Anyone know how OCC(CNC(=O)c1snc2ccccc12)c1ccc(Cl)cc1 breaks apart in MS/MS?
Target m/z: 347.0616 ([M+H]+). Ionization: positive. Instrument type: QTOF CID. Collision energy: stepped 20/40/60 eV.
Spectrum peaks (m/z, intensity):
abundant (>30%): 136.022 162.002 347.062
less abundant (5-30%): 109.011 125.016 134.007 151.032 329.051
low abundance (<5%): 102.034 115.055 116.063
CCS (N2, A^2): 178.2
